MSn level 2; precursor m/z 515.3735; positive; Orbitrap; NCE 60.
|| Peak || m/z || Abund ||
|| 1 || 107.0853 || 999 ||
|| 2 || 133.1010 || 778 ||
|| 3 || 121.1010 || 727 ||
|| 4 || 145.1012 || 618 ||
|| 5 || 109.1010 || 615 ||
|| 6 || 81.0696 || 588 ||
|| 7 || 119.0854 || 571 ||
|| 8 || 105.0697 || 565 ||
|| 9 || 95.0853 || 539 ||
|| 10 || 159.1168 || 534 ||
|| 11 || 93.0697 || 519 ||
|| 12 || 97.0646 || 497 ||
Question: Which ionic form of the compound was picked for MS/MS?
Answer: [M+H]+
Question: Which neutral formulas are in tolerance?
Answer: C24H52ClFN4O4 (+0.2 ppm), C32H50O5 (+0.8 ppm), C23H49F3N6OS (+4.2 ppm), C22H49ClF2N8O (-4.6 ppm); 35 CHNOPSFCl formulas within 5 ppm
Question: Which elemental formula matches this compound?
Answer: C32H50O5
Question: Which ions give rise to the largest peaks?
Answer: 133.1010 C10H13+; 121.1010 C9H13+; 107.0853 C8H11+
Question: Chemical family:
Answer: Lipids and lipid-like molecules > Prenol lipids > Triterpenoids
Question: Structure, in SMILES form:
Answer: CC(=O)OC(CC(C)C1=C2CC(O)C3C4(C)CCC(=O)C(C)(C)C4CCC3(C)C2(C)CC1)C1OC1(C)C
Question: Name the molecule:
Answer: Alisol B 23-acetate
